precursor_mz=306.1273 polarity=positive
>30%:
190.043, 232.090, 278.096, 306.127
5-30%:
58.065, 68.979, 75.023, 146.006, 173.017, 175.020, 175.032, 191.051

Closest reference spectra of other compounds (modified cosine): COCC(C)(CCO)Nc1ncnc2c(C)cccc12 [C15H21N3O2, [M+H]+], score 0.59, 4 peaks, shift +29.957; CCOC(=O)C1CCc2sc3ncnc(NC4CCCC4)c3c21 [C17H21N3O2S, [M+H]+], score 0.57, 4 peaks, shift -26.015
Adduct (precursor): [M+H]+
Anyone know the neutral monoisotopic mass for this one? 305.1198
Possible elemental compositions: C15H19N3O2S (+0.7 ppm), C10H22F2NO5P (-1.1 ppm), C12H23ClF3NS (+2.8 ppm), C12H20FN3O3S (-3.0 ppm), C10H20ClN7S (+3.5 ppm); 20 CHNOPSFCl formulas within 5 ppm
Identify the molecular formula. C15H19N3O2S
What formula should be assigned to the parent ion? C15H20N3O2S+
Please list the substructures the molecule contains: ester, thiophene, pyrimidine
Annotated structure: CCCNc1ncnc2sc3c(c12)C(C(=O)OCC)CC3
Instrument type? Orbitrap ID-X, MSn scans merged into one pseudo-MS2
Energy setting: NCE 20/40/45/60 merged
